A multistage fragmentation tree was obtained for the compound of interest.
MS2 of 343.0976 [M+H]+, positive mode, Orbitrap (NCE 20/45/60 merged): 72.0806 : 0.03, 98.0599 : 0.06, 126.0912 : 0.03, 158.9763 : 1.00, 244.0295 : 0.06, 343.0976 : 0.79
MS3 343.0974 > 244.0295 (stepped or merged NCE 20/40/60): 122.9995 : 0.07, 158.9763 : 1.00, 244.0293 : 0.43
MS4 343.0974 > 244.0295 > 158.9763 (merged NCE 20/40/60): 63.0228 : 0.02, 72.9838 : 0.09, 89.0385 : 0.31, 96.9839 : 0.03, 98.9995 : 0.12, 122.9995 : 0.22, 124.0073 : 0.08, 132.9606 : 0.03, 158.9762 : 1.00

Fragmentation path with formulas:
C16H21Cl2N2O2+ -(C5H9NO)-> C11H12Cl2NO+ -(C4H7NO)-> C7H5Cl2+
Anyone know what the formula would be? C16H20Cl2N2O2. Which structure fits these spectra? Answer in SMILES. O=C(C1CN(Cc2ccc(Cl)cc2Cl)CCO1)N1CCCC1.
